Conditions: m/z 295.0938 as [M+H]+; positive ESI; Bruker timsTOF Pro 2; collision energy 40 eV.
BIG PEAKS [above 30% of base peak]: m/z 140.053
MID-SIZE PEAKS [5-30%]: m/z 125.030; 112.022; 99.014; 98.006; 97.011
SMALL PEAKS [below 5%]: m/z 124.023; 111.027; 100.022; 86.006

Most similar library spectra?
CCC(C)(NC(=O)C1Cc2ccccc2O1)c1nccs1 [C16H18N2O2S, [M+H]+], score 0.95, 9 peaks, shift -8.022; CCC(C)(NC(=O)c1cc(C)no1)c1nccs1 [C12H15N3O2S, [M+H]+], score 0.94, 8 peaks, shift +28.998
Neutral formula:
C14H18N2OS2
Assigned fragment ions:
140.053 C7H10NS+; 125.030 C6H7NS+; 112.022 C5H6NS+; 111.027 C6H7S+; 97.011 C5H5S+
Compound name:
N-[2-(1,3-thiazol-2-yl)butan-2-yl]-3-(thiophen-3-yl)propanamide
Proposed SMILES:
CCC(C)(NC(=O)CCc1ccsc1)c1nccs1
